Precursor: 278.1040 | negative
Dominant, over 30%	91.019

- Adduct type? [M-H]-
- Molecular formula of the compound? C14H17NO5
- Structural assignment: CCC(C)(CC(=O)O)NC(=O)c1cccc2c1OCO2
- Instrument: Bruker timsTOF Pro 2
- Energy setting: 60 eV
- Collision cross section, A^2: 233.6
